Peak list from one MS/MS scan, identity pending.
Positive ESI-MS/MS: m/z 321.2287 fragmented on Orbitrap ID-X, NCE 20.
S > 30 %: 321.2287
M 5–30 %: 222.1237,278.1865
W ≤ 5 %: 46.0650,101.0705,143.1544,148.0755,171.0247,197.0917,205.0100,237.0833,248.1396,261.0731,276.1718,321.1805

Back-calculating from [M+H]+, 321.2287 - 1.0073 yields a neutral mass of 320.2214 Da.
Filtering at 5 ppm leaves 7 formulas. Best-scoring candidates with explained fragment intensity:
C17H28N4O2 +0.6 ppm, 71%
C10H28N10S -1.5 ppm, 46%
C14H29FN4O3 -3.0 ppm, 14%
C12H29ClN8 +3.3 ppm, 9%
Peak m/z 148.0755 is consistent with C9H10NO+, a subformula of C17H28N4O2 but not of C10H28N10S.
Chosen: C17H28N4O2. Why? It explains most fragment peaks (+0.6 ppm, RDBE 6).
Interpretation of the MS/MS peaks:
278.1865 C15H24N3O2+, loss of C2H5N
222.1237 C11H16N3O2+, loss of C6H13N
143.1544 C8H19N2+, loss of C9H10N2O2
Annotated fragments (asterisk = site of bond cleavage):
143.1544 *N1CCN(CC(C)C)CC1
Correct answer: CC(C)CN1CCN(C(=O)c2n[nH]c3c2CC(C)OC3C)CC1 with formula C17H28N4O2
Heads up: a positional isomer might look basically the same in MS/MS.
